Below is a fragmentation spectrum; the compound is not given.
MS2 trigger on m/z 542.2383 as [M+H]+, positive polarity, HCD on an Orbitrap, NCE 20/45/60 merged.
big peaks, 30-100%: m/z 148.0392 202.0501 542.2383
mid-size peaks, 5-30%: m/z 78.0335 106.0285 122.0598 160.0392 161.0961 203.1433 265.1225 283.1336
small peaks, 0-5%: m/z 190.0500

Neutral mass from [M+H]+: 542.2383 - 1.0073 = 541.2310 Da.
Searched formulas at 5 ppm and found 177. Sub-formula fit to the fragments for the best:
C29H35NO9 -0.3 ppm, 100%
C25H31F4N5O4 -0.4 ppm, 100%
C24H32N9O4P -0.9 ppm, 100%
Candidate C29H35NO9 preferred (-0.3 ppm, RDBE 13); candidates such as C25H31F4N5O4 achieve the same coverage only with more heteroatom kinds.
Proposed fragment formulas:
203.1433 C14H19O+, loss of C15H17NO8
202.0501 C11H8NO3+, loss of C18H28O6
190.0500 C10H8NO3+, loss of C19H28O6
161.0961 C11H13O+, loss of C18H23NO8
160.0392 C9H6NO2+, loss of C20H30O7
78.0335 C5H4N+, loss of C24H32O9
Substructure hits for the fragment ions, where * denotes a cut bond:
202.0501 *c1cc(-c2cccnc2)oc(=O)c1C(*)O
190.0500 *Oc1cc(-c2cccnc2)oc(=O)c1*
78.0335 *c1cccnc1
Conclusion: 7-deacetylpyripyropene A, C29H35NO9, CC(=O)OCC1(C)C(OC(C)=O)CCC2(C)C1CC(O)C1(C)Oc3cc(-c4cccnc4)oc(=O)c3C(O)C21.
